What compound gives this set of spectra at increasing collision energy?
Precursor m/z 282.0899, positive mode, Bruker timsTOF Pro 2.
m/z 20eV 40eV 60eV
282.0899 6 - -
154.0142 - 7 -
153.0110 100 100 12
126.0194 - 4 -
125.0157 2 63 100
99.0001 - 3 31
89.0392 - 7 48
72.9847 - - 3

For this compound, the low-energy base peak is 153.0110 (C8H6ClO+) and the high-energy base peak is 125.0157 (C7H6Cl+).
Adduct: [M+H]+
Fragments: 153.0110 C8H6ClO+, 125.0157 C7H6Cl+, 89.0392 C7H5+
Formula: C14H16ClNO3
Smiles: Cc1cccc(C(=O)N(CC(=O)O)CC2CC2)c1Cl
